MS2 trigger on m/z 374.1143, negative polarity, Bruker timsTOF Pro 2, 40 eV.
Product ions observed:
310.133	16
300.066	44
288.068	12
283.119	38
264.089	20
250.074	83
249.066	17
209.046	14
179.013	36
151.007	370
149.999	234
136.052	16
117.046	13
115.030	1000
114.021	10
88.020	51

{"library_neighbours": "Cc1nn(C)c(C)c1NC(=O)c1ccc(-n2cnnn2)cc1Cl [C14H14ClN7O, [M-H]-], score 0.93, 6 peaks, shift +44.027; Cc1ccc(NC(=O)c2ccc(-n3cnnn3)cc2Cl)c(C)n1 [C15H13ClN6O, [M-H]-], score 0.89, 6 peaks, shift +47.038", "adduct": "[M-H]-", "formula": "C16H18ClN7O2", "fragments": "179.013 C7H4ClN4-; 88.020 C6H2N-", "groups": "amide; methoxy; benzene ring; pyrazole; aryl chloride", "name": "2-chloro-N-[1-(2-methoxyethyl)-3,5-dimethyl-1H-pyrazol-4-yl]-4-(1H-1,2,3,4-tetrazol-1-yl)benzamide", "smiles": "COCCn1nc(C)c(NC(=O)c2ccc(-n3cnnn3)cc2Cl)c1C"}
